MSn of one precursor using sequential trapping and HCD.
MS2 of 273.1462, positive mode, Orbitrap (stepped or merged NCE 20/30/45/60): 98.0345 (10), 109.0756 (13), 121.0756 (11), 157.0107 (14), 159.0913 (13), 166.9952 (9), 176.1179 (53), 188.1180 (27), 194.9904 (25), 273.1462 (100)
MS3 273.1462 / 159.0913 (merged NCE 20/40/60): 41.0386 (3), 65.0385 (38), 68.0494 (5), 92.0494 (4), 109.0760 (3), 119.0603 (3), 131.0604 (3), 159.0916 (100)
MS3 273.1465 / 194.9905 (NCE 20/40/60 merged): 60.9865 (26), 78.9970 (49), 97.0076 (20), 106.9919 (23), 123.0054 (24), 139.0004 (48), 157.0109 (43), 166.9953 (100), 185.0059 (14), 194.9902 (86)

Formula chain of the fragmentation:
C13H17N6O+, minus C3H6N4O gives C10H11N2+
Ion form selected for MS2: [M+H]+
From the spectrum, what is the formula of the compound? C13H16N6O
What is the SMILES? O=c1[nH]nc(CNc2nc(C3CC3)nc3c2CCC3)[nH]1
